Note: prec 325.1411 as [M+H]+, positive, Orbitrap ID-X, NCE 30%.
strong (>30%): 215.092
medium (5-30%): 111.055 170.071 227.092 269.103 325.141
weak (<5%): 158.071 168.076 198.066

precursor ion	C16H17N6O2+
formula	C16H16N6O2
rdbe	12
smiles	C1(c2nc3ccccc3[nH]2)=C(O)CN(CCc2nc(C)no2)C1=N
